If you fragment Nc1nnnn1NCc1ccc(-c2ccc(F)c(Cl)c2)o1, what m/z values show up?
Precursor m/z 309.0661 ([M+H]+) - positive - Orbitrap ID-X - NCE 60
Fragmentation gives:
strong (over 30%)	146.0523 [C10H7F+]
medium (5 to 30%)	156.9847 167.0057 [C9H5ClF+] 173.0508 209.0164 [C11H7ClFO+]
weak (up to 5%)	79.0174 [C5H3O+] 145.0446 [C10H6F+] 156.9966 163.0553 [C10H8FO+] 181.0215 [C10H7ClF+]
